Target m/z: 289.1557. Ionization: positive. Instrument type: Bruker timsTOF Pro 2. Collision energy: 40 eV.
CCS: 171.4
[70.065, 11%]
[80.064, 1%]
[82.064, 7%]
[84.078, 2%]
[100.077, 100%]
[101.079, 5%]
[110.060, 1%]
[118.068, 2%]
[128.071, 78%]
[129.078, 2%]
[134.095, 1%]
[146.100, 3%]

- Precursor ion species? [M+H]+
- Anyone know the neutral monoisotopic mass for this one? 288.1474
- Formula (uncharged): C16H20N2O3
- Marker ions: 70.065 = pyrrolinium (proline/pyrrolidine immonium)
- SMILES: CC1Cc2ccccc2N1C(=O)CN1CCCC1C(=O)O
- Compound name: 1-[2-(2-methyl-2,3-dihydro-1H-indol-1-yl)-2-oxoethyl]pyrrolidine-2-carboxylic acid
